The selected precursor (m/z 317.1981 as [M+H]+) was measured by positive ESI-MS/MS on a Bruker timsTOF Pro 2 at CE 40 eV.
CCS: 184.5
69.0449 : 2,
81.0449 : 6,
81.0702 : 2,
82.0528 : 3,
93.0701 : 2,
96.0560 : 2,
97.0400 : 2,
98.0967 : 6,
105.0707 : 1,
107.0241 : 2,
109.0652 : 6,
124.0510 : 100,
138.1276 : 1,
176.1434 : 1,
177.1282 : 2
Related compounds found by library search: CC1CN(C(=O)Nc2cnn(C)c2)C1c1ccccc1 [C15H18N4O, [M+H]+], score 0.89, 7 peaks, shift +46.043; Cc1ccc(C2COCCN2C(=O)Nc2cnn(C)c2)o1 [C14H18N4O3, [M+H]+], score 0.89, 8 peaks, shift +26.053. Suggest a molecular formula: C17H24N4O2. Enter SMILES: CCc1ccc(C2CC(C)CCN2C(=O)Nc2cnn(C)c2)o1.
